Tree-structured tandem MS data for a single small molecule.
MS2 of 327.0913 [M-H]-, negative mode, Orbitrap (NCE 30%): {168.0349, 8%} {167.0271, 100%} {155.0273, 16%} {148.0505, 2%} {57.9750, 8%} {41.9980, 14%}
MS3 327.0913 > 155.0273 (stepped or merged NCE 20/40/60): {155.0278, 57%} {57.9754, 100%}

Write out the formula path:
C16H15N4O2S- -(C10H8N2O)-> C6H7N2OS-
{"formula": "C16H16N4O2S", "smiles": "c1(SCc2nc(-c3ccc(C)cc3)no2)nc(=O)c(C)c(C)[nH]1"}
